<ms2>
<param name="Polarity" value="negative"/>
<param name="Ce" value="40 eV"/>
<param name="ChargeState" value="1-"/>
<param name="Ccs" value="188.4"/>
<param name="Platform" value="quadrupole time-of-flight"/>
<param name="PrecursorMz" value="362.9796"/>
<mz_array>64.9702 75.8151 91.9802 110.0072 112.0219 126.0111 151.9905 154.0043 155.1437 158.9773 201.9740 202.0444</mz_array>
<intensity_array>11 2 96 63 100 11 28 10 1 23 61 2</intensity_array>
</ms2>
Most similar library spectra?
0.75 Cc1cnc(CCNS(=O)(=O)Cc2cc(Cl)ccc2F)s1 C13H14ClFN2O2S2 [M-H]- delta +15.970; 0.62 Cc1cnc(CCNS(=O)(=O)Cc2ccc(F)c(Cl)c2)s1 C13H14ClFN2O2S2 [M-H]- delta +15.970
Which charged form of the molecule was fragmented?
[M-H]-
Formulas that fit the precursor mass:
C13H14Cl2N2O2S2 (-1.4 ppm), C19H3ClF2N2O2 (+4.8 ppm), C8H9Cl2F3N6OS (-5.2 ppm), C20H4F3O2P (-8.9 ppm), C14H6ClFN4O3S (+9.8 ppm); 164 CHNOPSFCl formulas within 10 ppm
Which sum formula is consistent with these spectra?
C13H14Cl2N2O2S2
Give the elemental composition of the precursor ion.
C13H13Cl2N2O2S2-
Which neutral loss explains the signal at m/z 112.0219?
C8H7Cl2NO2S
Structural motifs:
sulfonamide; benzene ring; thiazole; aryl chloride
Best-matching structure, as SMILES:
Cc1cnc(CCNS(=O)(=O)Cc2ccc(Cl)cc2Cl)s1
Title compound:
1-(2,4-dichlorophenyl)-N-[2-(5-methyl-1,3-thiazol-2-yl)ethyl]methanesulfonamide
